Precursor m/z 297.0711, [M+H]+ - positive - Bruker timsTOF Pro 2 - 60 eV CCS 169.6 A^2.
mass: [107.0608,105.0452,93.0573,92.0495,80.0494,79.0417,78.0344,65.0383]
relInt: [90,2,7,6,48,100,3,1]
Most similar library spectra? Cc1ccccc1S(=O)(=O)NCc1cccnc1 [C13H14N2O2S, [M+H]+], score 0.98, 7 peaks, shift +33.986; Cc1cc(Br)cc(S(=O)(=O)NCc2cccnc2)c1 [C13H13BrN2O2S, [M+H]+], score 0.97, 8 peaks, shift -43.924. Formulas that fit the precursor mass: C13H13FN2O3S (+2.5 ppm), C6H16ClF2N4O3P (+7.3 ppm), C13H10F2N2O4 (+10.0 ppm); 60 CHNOPSFCl formulas within 10 ppm. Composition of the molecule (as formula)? C13H13FN2O3S. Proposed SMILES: COc1cc(S(=O)(=O)NCc2cccnc2)ccc1F.
